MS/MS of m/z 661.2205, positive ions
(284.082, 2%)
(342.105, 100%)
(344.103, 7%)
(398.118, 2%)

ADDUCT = [2M+Na]+
NEUTRAL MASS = 319.1155
FORMULA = C16H18FN3OS
INSTRUMENT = Bruker timsTOF Pro 2
COLLISION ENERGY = 20 eV
CCS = 244.0
